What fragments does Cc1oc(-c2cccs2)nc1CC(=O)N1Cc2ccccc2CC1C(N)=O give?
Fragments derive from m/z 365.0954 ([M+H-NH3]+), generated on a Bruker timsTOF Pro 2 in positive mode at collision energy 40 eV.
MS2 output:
s (above 30% of base peak): m/z 132.082 [C9H10N+], 178.034 [C9H8NOS+]
m (5-30%): m/z 110.988, 130.062, 130.066 [C9H8N+], 131.073 [C9H9N+], 158.061 [C10H8NO+], 159.060
w (below 5%): m/z 134.085 [C8H10N2+], 179.031 [C8H7N2OS+], 186.091 [C12H12NO+]
